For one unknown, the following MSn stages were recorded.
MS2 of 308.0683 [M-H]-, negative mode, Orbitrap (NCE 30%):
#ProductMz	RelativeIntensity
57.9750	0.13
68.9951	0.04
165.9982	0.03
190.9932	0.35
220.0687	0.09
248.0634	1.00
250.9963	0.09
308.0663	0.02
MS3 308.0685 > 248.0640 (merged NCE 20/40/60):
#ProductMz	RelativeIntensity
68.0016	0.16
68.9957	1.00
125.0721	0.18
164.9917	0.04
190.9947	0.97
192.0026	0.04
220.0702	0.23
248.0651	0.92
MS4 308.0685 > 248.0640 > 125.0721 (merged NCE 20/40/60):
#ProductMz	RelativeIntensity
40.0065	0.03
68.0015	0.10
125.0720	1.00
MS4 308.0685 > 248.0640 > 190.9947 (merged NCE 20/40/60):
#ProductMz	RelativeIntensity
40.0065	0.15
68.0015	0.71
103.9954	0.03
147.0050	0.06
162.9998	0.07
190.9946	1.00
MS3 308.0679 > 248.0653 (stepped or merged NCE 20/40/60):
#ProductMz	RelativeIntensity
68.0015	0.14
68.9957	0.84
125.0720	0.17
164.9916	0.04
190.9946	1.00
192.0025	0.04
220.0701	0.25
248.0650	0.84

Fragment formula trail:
C11H13F3N3O2S- -(C2H4S)-> C9H9F3N3O2- -(C4H9)-> C5F3N3O2-
Q: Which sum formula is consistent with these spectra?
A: C11H14F3N3O2S
Q: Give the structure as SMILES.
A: CC(C)(C)C(=O)NC1(C(F)(F)F)N=C2SCCN2C1=O
